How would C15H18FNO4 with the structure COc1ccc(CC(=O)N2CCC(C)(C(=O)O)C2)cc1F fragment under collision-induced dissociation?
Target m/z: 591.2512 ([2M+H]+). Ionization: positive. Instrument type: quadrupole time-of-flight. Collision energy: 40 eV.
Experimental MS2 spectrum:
84.0809, 6 C5H10N+; 106.0647, 2 C7H8N+; 130.0867, 11 C6H12NO2+; 296.1291, 100 C15H19FNO4+
Ion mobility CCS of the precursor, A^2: 228.1
